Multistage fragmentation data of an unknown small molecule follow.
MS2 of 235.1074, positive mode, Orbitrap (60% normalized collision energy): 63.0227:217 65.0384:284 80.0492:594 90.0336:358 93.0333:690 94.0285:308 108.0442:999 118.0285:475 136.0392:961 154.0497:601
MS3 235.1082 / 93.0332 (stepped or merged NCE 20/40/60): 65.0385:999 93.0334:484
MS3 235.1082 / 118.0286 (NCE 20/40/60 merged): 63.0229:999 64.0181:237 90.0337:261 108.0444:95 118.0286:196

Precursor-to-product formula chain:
C12H15N2O3+, minus C5H11NO2 gives C7H4NO+
Ion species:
[M+H-H2O]+
MolecularFormula:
C12H16N2O4
Putative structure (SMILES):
Cc1nc(C(=O)N(C)CC(C)O)ccc1C(=O)O
